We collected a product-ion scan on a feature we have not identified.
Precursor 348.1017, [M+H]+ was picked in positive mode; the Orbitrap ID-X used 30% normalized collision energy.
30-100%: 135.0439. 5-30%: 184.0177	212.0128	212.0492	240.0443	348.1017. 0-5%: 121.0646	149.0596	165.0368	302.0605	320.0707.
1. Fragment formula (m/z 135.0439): C8H7O2+
2. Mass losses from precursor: C2H4 (ethylene) to 320.0707
3. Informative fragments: 135.0439 = methylenedioxybenzyl or methoxybenzoyl
4. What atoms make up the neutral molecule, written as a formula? C16H17N3O4S
5. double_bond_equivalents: 10
6. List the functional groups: ester, ketone, methoxy, aniline nitrogen, thioether, benzene ring, pyrimidine
7. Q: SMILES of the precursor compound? CCOC(=O)c1cnc(SCC(=O)c2ccc(OC)cc2)nc1N
